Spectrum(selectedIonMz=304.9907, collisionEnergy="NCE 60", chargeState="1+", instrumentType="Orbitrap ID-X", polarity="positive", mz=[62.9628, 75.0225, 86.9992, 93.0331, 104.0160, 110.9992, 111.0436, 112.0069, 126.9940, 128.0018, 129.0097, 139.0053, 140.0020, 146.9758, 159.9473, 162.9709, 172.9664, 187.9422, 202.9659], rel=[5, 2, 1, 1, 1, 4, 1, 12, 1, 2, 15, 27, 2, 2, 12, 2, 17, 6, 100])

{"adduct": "[M+H]+", "formula": "C11H10Cl2N2O2S", "smiles": "O=C(NC1=NCCS1)c1cc(Cl)c(OC)c(Cl)c1"}
